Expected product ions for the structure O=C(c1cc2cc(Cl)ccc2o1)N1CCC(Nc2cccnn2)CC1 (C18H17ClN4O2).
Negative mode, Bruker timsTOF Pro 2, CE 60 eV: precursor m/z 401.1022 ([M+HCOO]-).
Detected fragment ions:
(94.042, 30) "C4H4N3-" | (120.046, 7) | (120.057, 6) "C6H6N3-" | (150.997, 100) "C8H4ClO-" | (153.010, 9) | (179.027, 11) | (194.040, 12) "C10H9ClNO-"
CCS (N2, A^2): 200.8
